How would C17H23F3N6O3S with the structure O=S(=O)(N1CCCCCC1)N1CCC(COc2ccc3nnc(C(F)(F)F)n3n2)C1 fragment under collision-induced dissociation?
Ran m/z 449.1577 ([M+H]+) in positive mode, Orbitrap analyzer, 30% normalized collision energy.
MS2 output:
big peaks [>30%]: 245.1320. mid-size peaks [5-30%]: 162.0586,191.0850. small peaks [<5%]: 82.0651 [C5H8N+],84.0807 [C5H10N+],98.0964 [C6H12N+],205.0335 [C6H4F3N4O+],449.1585 [C17H24F3N6O3S+].
